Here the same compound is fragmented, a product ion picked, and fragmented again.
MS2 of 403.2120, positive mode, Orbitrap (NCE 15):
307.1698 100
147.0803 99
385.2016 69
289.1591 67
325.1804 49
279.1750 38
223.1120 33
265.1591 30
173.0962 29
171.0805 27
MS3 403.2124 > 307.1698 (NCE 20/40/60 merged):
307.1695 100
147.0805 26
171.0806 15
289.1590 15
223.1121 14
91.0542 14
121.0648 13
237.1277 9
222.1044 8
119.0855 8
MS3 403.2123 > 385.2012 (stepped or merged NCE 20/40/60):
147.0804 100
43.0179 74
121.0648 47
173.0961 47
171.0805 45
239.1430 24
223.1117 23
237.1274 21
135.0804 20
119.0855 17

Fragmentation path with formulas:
C23H31O6+ -(C2H8O4)-> C21H23O2+
C23H31O6+ -(H2O)-> C23H29O5+
ADDUCT	[M+H]+
FORMULA	C23H30O6
SMILES	CC(=O)OCC(=O)C1(O)CCC2C3CCC4=CC(=O)C=CC4(C)C3C(O)CC21C
NAME	prednisolone acetate
